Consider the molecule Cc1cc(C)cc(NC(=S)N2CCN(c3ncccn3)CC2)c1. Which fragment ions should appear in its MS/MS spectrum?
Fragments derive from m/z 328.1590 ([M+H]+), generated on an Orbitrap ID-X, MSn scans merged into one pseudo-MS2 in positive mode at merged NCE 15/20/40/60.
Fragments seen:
(328.1592 9);
(207.0700 100);
(165.1135 56);
(164.0277 8);
(149.0822 11);
(148.0869 67);
(133.0635 9);
(122.0711 82);
(97.0396 29);
(86.0059 23);
(80.0494 8);
(59.9903 10)
